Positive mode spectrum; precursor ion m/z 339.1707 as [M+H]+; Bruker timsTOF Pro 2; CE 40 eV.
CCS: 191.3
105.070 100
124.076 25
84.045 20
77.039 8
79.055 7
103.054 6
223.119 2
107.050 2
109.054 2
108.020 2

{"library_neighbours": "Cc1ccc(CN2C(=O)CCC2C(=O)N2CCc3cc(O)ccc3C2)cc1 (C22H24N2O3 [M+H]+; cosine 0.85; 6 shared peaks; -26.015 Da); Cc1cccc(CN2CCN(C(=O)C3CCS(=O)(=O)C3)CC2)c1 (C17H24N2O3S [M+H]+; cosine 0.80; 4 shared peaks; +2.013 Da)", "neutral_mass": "338.1630", "candidate_formulas": "C20H22N2O3 (+1.1 ppm), C15H28FO5P (-7.1 ppm), C16H28ClFO4 (-7.7 ppm), C12H23FN4O6 (+9.6 ppm); 45 CHNOPSFCl formulas within 10 ppm", "formula": "C20H22N2O3", "groups": "amide; lactam; benzene ring", "smiles": "Cc1cc(OC(C)c2ccccc2)ccc1NC(=O)C1CCC(=O)N1", "name": "N-[2-methyl-4-(1-phenylethoxy)phenyl]-5-oxopyrrolidine-2-carboxamide"}
